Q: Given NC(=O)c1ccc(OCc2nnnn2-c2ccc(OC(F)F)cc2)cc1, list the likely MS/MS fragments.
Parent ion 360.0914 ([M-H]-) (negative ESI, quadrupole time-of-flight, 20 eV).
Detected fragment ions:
Big peaks, 30-100%: m/z 175.0510 / 310.0948 [C15H12N5O3-]
Mid-size peaks, 5-30%: m/z 148.0386 [C8H6NO2-] / 183.0402
CCS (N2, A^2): 169.4
